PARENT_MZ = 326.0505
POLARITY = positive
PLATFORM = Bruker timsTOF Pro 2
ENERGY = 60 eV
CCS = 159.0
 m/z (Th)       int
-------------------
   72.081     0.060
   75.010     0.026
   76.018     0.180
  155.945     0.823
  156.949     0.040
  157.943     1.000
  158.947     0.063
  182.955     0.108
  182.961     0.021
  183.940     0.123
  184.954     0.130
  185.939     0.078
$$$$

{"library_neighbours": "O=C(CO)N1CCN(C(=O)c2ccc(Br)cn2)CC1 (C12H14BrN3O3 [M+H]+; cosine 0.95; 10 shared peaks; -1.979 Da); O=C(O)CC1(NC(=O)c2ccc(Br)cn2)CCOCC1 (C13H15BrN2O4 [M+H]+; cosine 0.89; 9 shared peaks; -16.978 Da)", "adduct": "[M+H]+", "formula": "C13H16BrN3O2", "groups": "amide; lactam; pyridine; aryl bromide", "smiles": "CCN1CCCN(C(=O)c2ncccc2Br)CC1=O", "name": "4-(3-bromopyridine-2-carbonyl)-1-ethyl-1,4-diazepan-2-one"}
